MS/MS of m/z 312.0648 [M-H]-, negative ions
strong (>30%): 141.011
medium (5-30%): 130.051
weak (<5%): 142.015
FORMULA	C14H16ClNO5
FRAGMENTS	141.011 C7H6ClO-, 130.051 C5H8NO3-
GROUPS	carboxylic acid; amide; benzene ring; morpholine; aryl chloride
SMILES	Cc1c(Cl)cccc1OCC(=O)N1CCOC(C(=O)O)C1
INSTRUMENT	Bruker timsTOF Pro 2
COLLISION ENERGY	60 eV
CCS	170.8
